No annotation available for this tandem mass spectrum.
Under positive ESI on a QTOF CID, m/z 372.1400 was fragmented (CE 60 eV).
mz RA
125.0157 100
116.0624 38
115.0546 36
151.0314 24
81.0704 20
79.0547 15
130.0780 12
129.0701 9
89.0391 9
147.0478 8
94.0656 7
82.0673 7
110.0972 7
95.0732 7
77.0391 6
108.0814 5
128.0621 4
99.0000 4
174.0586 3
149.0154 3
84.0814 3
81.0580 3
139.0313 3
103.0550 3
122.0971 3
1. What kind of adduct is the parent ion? [M+H]+
2. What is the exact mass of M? 371.1322
3. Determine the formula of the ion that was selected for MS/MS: C18H27ClNO3S+
4. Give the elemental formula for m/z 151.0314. C9H8Cl+
5. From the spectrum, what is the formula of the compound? C18H26ClNO3S
6. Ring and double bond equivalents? 6
7. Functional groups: alcohol; tertiary amine; benzene ring; piperidine; aryl chloride
8. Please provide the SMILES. O=S1(=O)CCC(O)(CN2CCCCC2Cc2cccc(Cl)c2)CC1
